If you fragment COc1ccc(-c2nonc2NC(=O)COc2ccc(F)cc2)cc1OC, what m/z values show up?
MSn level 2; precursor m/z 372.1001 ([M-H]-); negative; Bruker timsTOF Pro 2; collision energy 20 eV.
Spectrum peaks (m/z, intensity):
111.0251; 100 C6H4FO- | 193.0422; 18 | 209.0371; 23 | 372.1010; 57 C18H15FN3O5-
